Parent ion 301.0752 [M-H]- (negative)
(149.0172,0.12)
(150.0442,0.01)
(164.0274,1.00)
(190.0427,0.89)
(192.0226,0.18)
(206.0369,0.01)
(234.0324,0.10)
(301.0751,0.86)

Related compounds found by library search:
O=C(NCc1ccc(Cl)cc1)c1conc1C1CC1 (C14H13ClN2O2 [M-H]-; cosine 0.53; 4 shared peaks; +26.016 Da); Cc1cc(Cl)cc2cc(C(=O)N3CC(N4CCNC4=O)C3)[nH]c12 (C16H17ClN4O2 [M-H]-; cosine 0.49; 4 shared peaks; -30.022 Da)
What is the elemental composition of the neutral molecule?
C16H15ClN2O2
Give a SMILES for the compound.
O=C(NC1CCc2cc(Cl)ccc21)c1cc(C2CC2)no1
Which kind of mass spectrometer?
Bruker timsTOF Pro 2
Collision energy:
20 eV
CCS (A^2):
177.7
